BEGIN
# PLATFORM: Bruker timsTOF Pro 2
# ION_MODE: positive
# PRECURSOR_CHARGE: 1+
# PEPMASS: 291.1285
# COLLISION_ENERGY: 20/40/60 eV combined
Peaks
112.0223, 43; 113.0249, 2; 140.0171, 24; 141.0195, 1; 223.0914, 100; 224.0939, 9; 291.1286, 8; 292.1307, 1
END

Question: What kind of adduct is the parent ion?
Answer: [M+H]+
Question: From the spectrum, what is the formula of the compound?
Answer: C14H18N4OS
Question: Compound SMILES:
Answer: n1(CC2CCCN2C(=O)c2cnc(CC)s2)cccn1
